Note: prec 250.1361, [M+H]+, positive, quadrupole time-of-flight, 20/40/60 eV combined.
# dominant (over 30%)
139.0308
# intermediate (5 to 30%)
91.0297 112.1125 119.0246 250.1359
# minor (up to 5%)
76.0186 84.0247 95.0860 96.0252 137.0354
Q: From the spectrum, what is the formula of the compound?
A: C13H16FN3O
Q: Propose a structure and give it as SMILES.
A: c1cc(F)ncc1NC(=O)N1CCC2(CCC2)C1
